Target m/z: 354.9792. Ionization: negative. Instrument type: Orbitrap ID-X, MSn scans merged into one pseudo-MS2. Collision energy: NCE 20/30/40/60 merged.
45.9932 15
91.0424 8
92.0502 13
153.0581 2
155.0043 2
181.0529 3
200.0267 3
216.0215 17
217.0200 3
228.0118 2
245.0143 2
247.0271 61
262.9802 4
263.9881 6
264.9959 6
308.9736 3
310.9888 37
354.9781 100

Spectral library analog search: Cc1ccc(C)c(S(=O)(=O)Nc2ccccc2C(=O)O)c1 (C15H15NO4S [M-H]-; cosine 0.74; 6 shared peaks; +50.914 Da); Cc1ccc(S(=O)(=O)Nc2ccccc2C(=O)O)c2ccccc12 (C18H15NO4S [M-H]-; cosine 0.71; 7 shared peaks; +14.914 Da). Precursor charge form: [M-H]-. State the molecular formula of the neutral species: C13H9ClN2O6S. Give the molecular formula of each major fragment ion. 310.9888 C12H8ClN2O4S-, 263.9881 C12H7ClNO2S-, 92.0502 C6H6N-, 91.0424 C6H5N-, 45.9932 NO2-. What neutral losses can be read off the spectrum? CO2 (carbon dioxide) to 310.9888. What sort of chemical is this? Benzenoids > Benzene and substituted derivatives > Sulfanilides. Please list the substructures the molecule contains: carboxylic acid; aniline nitrogen; nitro; sulfonamide; benzene ring; aryl chloride. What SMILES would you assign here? O=C(O)c1ccccc1NS(=O)(=O)c1ccc(Cl)c([N+](=O)[O-])c1.
